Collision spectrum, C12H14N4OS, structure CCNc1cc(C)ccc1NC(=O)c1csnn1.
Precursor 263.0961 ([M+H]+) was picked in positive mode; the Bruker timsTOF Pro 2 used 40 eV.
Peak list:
Ion m/z | 84.9751 | 106.0657 | 107.0732 | 108.0810 | 117.0577 | 120.0814 | 121.0765 | 122.0843 | 133.0770 | 135.0923 | 145.0766 | 146.0839 | 149.1077 | 150.1159 | 159.0923 | 161.1081 | 173.0717 | 174.0786 | 187.0872 | 205.0436
Intensity | 74 | 29 | 33 | 19 | 12 | 14 | 37 | 100 | 46 | 48 | 68 | 36 | 15 | 16 | 19 | 26 | 36 | 19 | 37 | 17
